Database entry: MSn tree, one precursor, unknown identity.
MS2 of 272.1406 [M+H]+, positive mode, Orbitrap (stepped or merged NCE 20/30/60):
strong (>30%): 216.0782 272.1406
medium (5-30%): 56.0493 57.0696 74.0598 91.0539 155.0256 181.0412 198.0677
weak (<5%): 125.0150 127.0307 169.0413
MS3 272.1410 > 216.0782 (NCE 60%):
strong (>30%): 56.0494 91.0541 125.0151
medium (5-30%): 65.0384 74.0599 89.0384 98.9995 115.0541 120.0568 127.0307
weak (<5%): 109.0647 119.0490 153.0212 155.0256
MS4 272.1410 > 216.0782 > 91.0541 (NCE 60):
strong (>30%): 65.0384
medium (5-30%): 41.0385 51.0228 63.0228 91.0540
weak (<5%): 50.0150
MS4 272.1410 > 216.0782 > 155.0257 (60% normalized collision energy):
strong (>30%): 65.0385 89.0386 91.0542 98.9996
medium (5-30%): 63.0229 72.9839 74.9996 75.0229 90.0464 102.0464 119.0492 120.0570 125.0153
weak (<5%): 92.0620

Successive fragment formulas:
C14H23ClNO2+ -(C4H8)-> C10H15ClNO2+ -(C3H8ClNO2)-> C7H7+
C14H23ClNO2+ -(C4H8)-> C10H15ClNO2+ -(C2H7NO)-> C8H8ClO+
Q: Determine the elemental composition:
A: C14H22ClNO2
Q: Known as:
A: Bupranolol
Q: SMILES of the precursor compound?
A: Cc1ccc(Cl)c(OCC(O)CNC(C)(C)C)c1
